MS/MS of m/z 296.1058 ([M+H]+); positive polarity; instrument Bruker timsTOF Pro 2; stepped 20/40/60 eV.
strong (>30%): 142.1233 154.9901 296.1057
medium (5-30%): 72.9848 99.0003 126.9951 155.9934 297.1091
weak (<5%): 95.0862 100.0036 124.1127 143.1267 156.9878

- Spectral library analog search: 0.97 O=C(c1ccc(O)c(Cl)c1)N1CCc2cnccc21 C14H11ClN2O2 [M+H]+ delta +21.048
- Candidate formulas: C7H16F3N3O6 (-2.0 ppm), C15H18ClNO3 (+3.4 ppm), C13H14F5NO (-3.5 ppm), C18H14FNO2 (-7.9 ppm); 34 CHNOPSFCl formulas within 10 ppm
- Elemental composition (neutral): C15H18ClNO3
- Assigned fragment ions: 154.9901 C7H4ClO2+; 142.1233 C8H16NO+; 99.0003 C5H4Cl+
- 2D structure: C1OCC2C1N(C(=O)c1ccc(Cl)cc1O)CC2(C)C
- Name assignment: rac-2-[(3aR,6aS)-3,3-dimethyl-hexahydro-1H-furo[3,4-b]pyrrole-1-carbonyl]-5-chlorophenol
